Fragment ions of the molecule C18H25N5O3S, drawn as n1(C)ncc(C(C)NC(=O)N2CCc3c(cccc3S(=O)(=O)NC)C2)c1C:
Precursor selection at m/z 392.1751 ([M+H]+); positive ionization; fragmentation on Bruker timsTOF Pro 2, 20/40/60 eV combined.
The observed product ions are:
```text
97.077 / 65%
115.055 / 7%
117.070 / 5%
123.092 / 100%
166.098 / 5%
253.065 / 13%
296.107 / 5%
392.176 / 2%
```
